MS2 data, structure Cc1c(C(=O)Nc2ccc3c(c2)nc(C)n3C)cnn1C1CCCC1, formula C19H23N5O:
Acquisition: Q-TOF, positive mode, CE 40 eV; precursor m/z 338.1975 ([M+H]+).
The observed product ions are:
m/z 109.040 (I 3)[C5H5N2O+] m/z 160.088 (I 2)[C9H10N3+] m/z 161.096 (I 3) m/z 162.103 (I 17)[C9H12N3+] m/z 188.083 (I 24)[C10H10N3O+] m/z 270.136 (I 100)[C14H16N5O+] m/z 338.199 (I 13)[C19H24N5O+]
Collision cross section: 195.6
